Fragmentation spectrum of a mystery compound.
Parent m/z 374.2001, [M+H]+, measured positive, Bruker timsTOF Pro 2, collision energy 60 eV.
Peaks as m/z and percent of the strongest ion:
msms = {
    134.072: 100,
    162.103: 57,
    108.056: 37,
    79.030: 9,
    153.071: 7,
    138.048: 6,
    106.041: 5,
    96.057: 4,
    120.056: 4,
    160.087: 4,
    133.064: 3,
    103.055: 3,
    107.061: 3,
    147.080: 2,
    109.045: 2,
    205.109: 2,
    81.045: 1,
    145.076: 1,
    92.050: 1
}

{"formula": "C19H24FN5O2", "smiles": "COc1ccc(CCNC(=O)NC2CCCN(c3ncccn3)C2)cc1F", "name": "3-[2-(3-fluoro-4-methoxyphenyl)ethyl]-1-[1-(pyrimidin-2-yl)piperidin-3-yl]urea"}
